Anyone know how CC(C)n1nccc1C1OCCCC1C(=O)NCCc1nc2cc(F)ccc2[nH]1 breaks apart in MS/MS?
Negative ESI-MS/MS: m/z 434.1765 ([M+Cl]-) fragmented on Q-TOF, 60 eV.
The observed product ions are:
149.0523 100 C8H6FN2-
178.0781 45 C9H9FN3-
148.0438 14 C8H5FN2-
161.0521 14 C9H6FN2-
129.0463 2 C8H5N2-
CCS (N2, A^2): 287.2
